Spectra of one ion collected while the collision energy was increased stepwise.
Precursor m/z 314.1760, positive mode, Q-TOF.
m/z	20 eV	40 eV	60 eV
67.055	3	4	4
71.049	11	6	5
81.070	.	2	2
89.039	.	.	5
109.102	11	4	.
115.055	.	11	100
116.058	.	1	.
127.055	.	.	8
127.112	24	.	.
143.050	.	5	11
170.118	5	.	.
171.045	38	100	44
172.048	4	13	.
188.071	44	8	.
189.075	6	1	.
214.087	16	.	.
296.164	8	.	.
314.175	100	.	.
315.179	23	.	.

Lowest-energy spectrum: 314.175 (C19H24NO3+) on top. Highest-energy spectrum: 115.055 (C9H7+) on top.
{"adduct": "[M+H]+", "fragments": "214.087 C13H12NO2+, 188.071 C11H10NO2+, 171.045 C11H7O2+, 143.050 C10H7O+, 127.112 C8H15O+, 115.055 C9H7+, 109.102 C8H13+, 71.049 C4H7O+", "formula": "C19H23NO3", "smiles": "CC(CCC1CCCO1)NC(=O)c1occc1-c1ccccc1"}
